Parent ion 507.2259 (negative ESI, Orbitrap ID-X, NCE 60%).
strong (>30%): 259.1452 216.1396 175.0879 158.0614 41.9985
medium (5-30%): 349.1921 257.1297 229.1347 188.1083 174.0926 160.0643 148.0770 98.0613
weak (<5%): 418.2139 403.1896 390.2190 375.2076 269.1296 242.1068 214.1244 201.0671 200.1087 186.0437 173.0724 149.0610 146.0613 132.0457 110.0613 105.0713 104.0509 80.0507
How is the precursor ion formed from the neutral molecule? [M+HCOO]-. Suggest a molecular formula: C26H30N4O4. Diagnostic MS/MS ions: 41.9985 = cyanate. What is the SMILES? C1(C)(c2cccc(CNC(=O)C3CCCN(C(=O)c4cc(C)cc(C)c4)C3)c2)NC(=O)NC1=O.
